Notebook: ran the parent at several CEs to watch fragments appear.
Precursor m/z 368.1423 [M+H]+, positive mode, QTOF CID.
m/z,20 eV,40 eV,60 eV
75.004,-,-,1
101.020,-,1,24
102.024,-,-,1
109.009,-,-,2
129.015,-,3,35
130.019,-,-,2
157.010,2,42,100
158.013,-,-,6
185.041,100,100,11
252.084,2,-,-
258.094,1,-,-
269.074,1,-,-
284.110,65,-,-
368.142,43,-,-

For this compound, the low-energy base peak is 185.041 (C9H7F2O2+) and the high-energy base peak is 157.010 (C7H3F2O2+).
1. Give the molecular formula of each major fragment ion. 284.110 C14H16F2NO3+; 185.041 C9H7F2O2+; 157.010 C7H3F2O2+; 129.015 C6H3F2O+; 101.020 C5H3F2+
2. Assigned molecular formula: C17H19F2N3O4
3. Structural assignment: O=C(c1c(F)ccc(OCC)c1F)N1CC(OC)CC1c1nnc(C)o1
4. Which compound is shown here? 2-[(2R,4S)-1-(3-ethoxy-2,6-difluorobenzoyl)-4-methoxypyrrolidin-2-yl]-5-methyl-1,3,4-oxadiazole
